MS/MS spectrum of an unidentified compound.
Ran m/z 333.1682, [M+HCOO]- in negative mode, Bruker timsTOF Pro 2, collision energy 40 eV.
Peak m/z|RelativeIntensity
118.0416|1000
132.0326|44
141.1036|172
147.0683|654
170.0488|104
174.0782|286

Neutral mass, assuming [M+HCOO]-: 333.1682 - 44.9982 = 288.1700 Da.
10 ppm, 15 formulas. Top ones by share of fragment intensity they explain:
C14H20N6O +0.5 ppm, 100%
C18H24O3 -8.8 ppm, 73%
C14H25FN2OS +9.8 ppm, 81%
Most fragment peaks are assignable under C14H20N6O, so it is kept (+0.5 ppm, RDBE 8).
Which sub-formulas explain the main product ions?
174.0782 C8H8N5-, loss of C7H13NO3
147.0683 C7H7N4-, loss of C8H14N2O3
141.1036 C7H13N2O-, loss of C8H8N4O2
118.0416 C6H4N3-, loss of C9H17N3O3
Bond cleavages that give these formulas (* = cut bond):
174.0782 *NCc1cccnc1-n1cncn1
147.0683 *c1cccnc1-n1cncn1
141.1036 *CNC(=O)NC(C)C(C)C
Taken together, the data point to CC(C)C(C)NC(=O)NCc1cccnc1-n1cncn1 (C14H20N6O).
